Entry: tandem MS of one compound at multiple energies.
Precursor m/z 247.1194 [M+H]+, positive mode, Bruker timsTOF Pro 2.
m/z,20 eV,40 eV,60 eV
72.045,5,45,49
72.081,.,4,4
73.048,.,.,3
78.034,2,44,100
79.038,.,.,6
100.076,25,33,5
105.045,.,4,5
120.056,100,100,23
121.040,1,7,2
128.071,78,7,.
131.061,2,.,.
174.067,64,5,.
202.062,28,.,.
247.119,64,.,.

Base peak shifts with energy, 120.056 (C6H6N3+) first, then 78.034 (C5H4N+) at the top of the ramp.
Which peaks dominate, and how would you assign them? 202.062 C10H8N3O2+; 174.067 C9H8N3O+; 120.056 C6H6N3+; 100.076 C5H10NO+; 78.034 C5H4N+; 72.045 C3H6NO+. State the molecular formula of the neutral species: C12H14N4O2. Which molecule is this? N,N-dimethyl-3-[3-(pyridin-2-yl)-1,2,4-oxadiazol-5-yl]propanamide. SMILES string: CN(C)C(=O)CCc1nc(-c2ccccn2)no1.
